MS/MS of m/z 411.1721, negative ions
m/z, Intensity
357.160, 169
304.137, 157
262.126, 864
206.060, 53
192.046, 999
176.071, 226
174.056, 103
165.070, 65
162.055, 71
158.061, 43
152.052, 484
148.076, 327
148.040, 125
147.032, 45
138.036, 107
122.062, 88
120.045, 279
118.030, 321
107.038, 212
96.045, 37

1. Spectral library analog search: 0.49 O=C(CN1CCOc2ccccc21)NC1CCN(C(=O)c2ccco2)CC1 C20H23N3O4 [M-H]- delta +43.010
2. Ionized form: [M-H]-
3. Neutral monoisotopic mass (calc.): 412.1798
4. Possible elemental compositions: C23H25FN2O4 (-1.1 ppm), C12H26F5N6O2P (+4.5 ppm), C23H34Cl2S (+8.6 ppm); 126 CHNOPSFCl formulas within 10 ppm
5. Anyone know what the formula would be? C23H25FN2O4
6. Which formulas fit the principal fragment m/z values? 357.160 C23H21N2O2-, 192.046 C10H7FNO2-, 176.071 C10H10NO2-, 152.052 C8H7FNO-, 148.076 C9H10NO-, 120.045 C7H6NO-, 118.030 C7H4NO-, 107.038 C6H5NO-
7. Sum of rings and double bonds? 12
8. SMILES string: CC(NC(=O)CN1C(=O)CCOc2ccccc21)c1ccc(OCC2CC2)c(F)c1
9. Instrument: Bruker timsTOF Pro 2
10. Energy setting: 40 eV
11. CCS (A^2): 202.6
